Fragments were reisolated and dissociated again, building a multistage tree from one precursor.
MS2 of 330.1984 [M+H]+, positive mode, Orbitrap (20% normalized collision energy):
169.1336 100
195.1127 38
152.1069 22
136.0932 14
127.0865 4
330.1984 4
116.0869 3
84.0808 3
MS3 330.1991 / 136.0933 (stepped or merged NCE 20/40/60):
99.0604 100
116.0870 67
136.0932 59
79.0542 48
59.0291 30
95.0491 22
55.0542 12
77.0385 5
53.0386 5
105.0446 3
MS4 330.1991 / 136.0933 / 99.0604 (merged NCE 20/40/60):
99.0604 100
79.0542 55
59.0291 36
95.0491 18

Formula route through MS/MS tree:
C16H26F2N3O2+, minus C10H14N2O2 gives C6H12F2N+, minus FH4N gives C6H8F+
Formula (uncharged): C16H25F2N3O2. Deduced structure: O=C(NC1CCN(C(=O)C2CC2)CC1)NC1CCC(F)(F)CC1.
